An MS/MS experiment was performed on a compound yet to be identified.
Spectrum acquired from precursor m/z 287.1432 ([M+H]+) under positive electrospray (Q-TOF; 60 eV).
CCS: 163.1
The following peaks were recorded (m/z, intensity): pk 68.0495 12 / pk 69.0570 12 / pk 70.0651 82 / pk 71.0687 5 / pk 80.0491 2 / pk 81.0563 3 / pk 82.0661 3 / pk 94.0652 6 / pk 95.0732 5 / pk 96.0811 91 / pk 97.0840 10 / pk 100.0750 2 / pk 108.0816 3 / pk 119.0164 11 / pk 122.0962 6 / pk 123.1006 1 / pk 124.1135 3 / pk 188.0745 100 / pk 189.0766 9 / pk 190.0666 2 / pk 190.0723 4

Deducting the [M+H]+ adduct from the precursor gives 287.1432 - 1.0073 = 286.1359 Da.
Elemental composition C13H22N2O3S (+2.8 ppm, RDBE 4), picked from 27 formulas within 10 ppm.
Going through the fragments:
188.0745 C8H14NO2S+, loss of C5H9NO
96.0811 C6H10N+, loss of C7H13NO3S
70.0651 C4H8N+, loss of C9H15NO3S; pyrrolinium (proline/pyrrolidine immonium)
69.0570 C4H7N+, loss of C9H16NO3S
68.0495 C4H6N+, loss of C9H17NO3S
Give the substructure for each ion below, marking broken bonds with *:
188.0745 *C1CCCN1C1CCS(=O)(=O)C1
70.0651 *N1CCCC1
69.0570 *N1CCCC1
68.0495 *N1CCCC1
Annotation: O=S1(=O)CCC(N2CCCC2C(=O)N2CCCC2)C1, C13H22N2O3S
Isomers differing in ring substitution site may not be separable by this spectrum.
